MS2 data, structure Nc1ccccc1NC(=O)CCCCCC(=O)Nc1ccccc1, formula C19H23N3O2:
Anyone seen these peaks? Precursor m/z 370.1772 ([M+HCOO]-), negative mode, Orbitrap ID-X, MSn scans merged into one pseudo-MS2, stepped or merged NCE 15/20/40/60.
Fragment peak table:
324.1705[1.00]
306.1602[0.42]
213.1030[0.35]
107.0613[0.21]
97.0657[0.21]
92.0504[0.12]
44.9978[0.11]
133.0406[0.10]
95.0500[0.07]
131.0613[0.03]
157.0770[0.03]
130.0535[0.02]
